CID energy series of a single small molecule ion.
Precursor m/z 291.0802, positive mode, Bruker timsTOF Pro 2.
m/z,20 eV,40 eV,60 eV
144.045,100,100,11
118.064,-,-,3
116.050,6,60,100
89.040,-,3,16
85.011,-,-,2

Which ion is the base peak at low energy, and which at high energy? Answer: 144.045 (C9H6NO+) and 116.050 (C8H6N+), respectively.
Precursor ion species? [M+H]+
What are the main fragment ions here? 144.045 C9H6NO+; 116.050 C8H6N+
What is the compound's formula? C14H14N2O3S
Structure, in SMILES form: O=C(NC1(C(=O)O)CCSC1)c1ccc2cc[nH]c2c1
